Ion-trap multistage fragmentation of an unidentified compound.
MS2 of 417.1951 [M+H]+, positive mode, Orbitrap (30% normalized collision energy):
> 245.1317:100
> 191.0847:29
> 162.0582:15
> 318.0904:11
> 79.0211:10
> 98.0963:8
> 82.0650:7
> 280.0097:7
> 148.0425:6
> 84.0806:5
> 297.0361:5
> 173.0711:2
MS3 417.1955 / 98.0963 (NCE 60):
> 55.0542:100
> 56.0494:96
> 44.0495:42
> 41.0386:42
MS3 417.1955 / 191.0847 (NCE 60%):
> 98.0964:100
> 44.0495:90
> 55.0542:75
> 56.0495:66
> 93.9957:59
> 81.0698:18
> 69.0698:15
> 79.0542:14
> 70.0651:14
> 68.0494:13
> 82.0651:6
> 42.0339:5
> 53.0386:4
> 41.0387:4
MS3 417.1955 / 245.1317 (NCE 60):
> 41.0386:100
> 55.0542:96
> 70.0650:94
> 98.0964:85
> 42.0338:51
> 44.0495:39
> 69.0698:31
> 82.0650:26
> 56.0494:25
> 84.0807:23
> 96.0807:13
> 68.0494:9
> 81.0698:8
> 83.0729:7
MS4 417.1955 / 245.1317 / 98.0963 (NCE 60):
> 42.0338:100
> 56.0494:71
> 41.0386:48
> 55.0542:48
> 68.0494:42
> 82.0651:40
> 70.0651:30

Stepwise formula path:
C21H29N4O3S+, minus C15H17N3O3S gives C6H12N+
C21H29N4O3S+, minus C14H14N2O gives C7H15N2O2S+
C21H29N4O3S+, minus C10H8N2O gives C11H21N2O2S+, minus C5H9NO2S gives C6H12N+
{"formula": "C21H28N4O3S", "smiles": "O=S(=O)(N1CCCCCC1)N1CCC(COc2ccc(-c3ccccc3)nn2)C1"}
